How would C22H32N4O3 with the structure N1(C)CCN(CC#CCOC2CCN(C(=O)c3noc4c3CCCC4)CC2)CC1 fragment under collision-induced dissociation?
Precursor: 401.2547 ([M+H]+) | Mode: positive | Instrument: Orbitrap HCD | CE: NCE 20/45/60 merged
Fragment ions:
>30%	98.083 [C5H10N2+]	401.254 [C22H33N4O3+]
5-30%	58.065 [C3H8N+]	70.065 [C4H8N+]	113.107 [C6H13N2+]
<5%	84.080 [C5H10N+]	94.065 [C6H8N+]	97.076 [C5H9N2+]	108.080 [C7H10N+]	124.075 [C7H10NO+]	149.107 [C9H13N2+]	165.054
